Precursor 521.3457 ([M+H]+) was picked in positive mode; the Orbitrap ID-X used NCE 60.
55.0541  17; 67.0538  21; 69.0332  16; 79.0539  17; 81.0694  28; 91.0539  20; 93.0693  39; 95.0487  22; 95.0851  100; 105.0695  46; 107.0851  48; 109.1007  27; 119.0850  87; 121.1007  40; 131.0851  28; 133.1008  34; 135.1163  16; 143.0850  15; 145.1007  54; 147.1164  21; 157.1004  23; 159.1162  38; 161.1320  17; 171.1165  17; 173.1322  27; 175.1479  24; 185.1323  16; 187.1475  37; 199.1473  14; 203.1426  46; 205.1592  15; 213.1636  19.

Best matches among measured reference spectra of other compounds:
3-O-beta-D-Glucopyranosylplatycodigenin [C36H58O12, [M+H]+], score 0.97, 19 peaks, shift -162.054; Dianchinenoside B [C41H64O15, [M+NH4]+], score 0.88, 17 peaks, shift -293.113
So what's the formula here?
C30H48O7
What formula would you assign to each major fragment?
145.1007 C11H13+; 119.0850 C9H11+; 107.0851 C8H11+; 105.0695 C8H9+; 95.0851 C7H11+
Double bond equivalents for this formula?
7
What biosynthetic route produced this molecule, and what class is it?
Terpenoids; Triterpenoids
Functional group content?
carboxylic acid, alcohol
2D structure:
CC1(C)CCC2(C(=O)O)C(O)CC3(C)C(=CCC4C5(C)CC(O)C(O)C(CO)(CO)C5CCC43C)C2C1
Give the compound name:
Platicodigenin
Occurrence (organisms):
Platycodon grandiflorus
